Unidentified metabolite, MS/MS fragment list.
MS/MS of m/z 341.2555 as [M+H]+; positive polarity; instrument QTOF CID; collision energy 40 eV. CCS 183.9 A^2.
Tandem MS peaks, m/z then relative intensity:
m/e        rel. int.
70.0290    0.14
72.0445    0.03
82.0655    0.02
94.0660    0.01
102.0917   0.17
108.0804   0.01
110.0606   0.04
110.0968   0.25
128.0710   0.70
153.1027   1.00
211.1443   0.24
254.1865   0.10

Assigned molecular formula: C17H32N4O3. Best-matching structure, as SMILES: CC1CN(C(=O)NCC2(N3CCOCC3)CCN(C)CC2)CCO1.
